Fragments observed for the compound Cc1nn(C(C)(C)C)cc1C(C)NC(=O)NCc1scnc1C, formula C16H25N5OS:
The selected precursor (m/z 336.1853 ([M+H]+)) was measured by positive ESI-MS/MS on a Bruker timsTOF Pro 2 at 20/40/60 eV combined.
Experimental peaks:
+++, >30%: 109.0764, 155.0280, 198.0702, 280.1228
++, 5-30%: 83.0604, 100.0216, 112.0220, 113.0297, 152.0821, 172.0548, 336.1853
+, <5%: 126.1026, 200.0668
